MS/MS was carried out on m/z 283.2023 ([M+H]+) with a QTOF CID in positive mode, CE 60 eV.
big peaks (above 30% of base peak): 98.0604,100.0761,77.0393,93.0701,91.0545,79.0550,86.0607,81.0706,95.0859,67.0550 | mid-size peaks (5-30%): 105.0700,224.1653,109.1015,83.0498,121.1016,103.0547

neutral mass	282.1943
precursor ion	C15H27N2O3+
fragments	100.0761 C5H10NO+, 98.0604 C5H8NO+, 77.0393 C6H5+
formula	C15H26N2O3
rdbe	4
groups	amide, pyrrolidine
smiles	CNC(=O)CCCC(=O)N1CCC2(CCOCC2)C1C
